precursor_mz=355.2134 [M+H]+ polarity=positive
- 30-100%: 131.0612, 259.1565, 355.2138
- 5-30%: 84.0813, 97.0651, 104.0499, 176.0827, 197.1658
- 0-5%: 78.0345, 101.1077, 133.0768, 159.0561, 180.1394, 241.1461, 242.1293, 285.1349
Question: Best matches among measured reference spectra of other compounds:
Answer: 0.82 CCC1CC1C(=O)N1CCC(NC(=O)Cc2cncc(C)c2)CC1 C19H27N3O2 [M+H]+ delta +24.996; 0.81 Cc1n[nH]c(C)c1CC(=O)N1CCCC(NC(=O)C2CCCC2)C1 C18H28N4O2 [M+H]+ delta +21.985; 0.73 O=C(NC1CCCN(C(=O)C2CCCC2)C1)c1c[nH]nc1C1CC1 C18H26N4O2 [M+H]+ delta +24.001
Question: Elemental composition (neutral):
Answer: C20H26N4O2
Question: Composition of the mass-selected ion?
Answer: C20H27N4O2+
Question: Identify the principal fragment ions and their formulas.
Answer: 259.1565 C14H19N4O+, 176.0827 C9H10N3O+, 131.0612 C8H7N2+, 97.0651 C6H9O+, 84.0813 C5H10N+
Question: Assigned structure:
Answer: CCC1CC1C(=O)N1CCC(NC(=O)Cc2cnn3ccccc23)CC1
Question: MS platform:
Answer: Bruker timsTOF Pro 2
Question: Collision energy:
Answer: 20/40/60 eV combined
Question: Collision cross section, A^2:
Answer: 181.3
